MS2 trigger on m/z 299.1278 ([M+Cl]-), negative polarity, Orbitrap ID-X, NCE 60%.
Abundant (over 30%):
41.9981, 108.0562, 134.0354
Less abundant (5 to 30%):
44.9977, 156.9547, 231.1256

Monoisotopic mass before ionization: 264.1586. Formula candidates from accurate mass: C13H20N4O2 (-0.9 ppm), C13H28OS2 (+0.9 ppm), C8H21ClN8 (+2.4 ppm), C12H24O6 (+4.2 ppm). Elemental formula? C13H20N4O2. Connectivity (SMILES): COC1(C)CCCN(C(=O)Nc2ccnnc2C)C1. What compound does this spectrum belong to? 3-methoxy-3-methyl-N-(3-methylpyridazin-4-yl)piperidine-1-carboxamide.
